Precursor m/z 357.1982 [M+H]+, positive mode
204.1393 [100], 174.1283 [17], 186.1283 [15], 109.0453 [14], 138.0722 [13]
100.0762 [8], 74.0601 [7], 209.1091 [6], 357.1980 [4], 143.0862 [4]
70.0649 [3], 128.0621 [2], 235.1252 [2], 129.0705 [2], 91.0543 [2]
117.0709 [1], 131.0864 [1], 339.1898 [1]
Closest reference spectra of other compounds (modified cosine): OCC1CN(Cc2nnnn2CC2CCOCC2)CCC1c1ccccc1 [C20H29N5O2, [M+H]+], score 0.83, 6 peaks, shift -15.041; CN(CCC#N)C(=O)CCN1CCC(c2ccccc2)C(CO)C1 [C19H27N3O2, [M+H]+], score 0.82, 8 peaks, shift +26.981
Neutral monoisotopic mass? 356.1900
Possible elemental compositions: C13H32N4O3S2 (-1.9 ppm), C21H25FN2O2 (+2.6 ppm), C13H24N8O4 (-3.2 ppm), C19H24F4N2 (+9.4 ppm); 46 CHNOPSFCl formulas within 10 ppm
MolecularFormula: C21H25FN2O2
Ion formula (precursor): C21H26FN2O2+
Functional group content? amide; alcohol; tertiary amine; benzene ring; piperidine; aryl fluoride
Inferred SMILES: C1(CO)CN(CC(=O)NCc2ccccc2F)CCC1c1ccccc1
Instrument: Bruker timsTOF Pro 2
Which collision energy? 40 eV
CCS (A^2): 191.4
